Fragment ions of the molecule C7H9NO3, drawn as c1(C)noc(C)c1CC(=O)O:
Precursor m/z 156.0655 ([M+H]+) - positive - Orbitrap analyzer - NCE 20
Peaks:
42.034 4,
43.018 9,
58.065 3,
69.033 7,
86.060 30,
97.028 5,
110.060 11,
156.065 100
